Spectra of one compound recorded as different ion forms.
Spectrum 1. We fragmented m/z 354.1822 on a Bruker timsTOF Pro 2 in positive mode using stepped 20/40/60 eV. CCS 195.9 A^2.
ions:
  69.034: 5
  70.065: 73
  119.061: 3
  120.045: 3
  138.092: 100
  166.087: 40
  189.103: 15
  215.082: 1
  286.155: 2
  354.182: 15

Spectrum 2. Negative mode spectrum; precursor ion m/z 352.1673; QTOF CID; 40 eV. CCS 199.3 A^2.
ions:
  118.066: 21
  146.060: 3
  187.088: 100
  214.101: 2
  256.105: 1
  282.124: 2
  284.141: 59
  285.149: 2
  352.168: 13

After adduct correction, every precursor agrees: 353.1749 from 354.1822 as [M+H]+; 353.1746 from 352.1673 as [M-H]-.
Formula	C20H23N3O3
Fragments	from the [M+H]+ precursor, 189.103 C11H13N2O+, 166.087 C9H12NO2+, 138.092 C8H12NO+, 70.065 C4H8N+, 69.034 C4H5O+
Smiles	Cc1nc(-c2ccc(NC(=O)C3CCCN3C(=O)C3CC3)cc2)oc1C
